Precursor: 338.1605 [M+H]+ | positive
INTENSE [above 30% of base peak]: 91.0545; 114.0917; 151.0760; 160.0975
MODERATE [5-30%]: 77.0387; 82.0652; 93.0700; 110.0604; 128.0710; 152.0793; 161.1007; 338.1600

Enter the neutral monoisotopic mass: 337.1525
Formula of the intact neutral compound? C17H23NO6
Annotated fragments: 160.0975 C7H14NO3+; 151.0760 C9H11O2+; 91.0545 C7H7+
Proposed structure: O(C)c1cccc(OC)c1CC(=O)N1CCCC1(COC)C(=O)O
MS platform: Bruker timsTOF Pro 2
Which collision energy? stepped 20/40/60 eV
CCS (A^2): 172.0
